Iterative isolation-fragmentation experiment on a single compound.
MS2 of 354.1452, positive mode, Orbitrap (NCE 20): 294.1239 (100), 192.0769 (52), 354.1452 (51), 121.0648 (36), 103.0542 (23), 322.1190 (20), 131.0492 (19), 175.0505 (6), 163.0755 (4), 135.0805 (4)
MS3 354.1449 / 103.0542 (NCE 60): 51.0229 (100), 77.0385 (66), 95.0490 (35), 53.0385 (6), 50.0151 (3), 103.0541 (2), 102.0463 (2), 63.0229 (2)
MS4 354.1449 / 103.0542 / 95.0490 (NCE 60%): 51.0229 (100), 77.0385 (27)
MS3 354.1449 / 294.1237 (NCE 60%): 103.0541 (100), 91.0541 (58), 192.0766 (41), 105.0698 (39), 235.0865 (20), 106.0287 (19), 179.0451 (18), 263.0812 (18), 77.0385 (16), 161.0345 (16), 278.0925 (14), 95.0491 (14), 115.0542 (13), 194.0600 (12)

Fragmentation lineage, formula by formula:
C19H20N3O4+, minus C11H13N3O4 gives C8H7+
C19H20N3O4+, minus C2H4O2 gives C17H16N3O2+
What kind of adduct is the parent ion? [M+H]+
What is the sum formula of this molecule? C19H19N3O4
Annotation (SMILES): COC(=O)C(Cc1ccccc1)NC(=O)c1cc(C)nc2onc(C)c12
